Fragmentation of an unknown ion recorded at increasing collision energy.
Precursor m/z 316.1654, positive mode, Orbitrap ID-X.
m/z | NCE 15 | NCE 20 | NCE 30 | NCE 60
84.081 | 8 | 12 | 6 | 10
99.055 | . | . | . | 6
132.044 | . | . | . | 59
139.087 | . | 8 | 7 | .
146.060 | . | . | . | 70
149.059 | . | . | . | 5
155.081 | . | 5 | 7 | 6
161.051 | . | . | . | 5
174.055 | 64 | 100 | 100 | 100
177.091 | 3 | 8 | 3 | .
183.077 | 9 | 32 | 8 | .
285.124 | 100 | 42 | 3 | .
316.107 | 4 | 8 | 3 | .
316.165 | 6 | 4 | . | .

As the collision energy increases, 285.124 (C16H17N2O3+) gives way to 174.055 (C10H8NO2+) as the dominant ion.
adduct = [M+H]+
formula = C17H21N3O3
smiles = CNC(=O)C1CCCCN1C(=O)CCc1nc2ccccc2o1
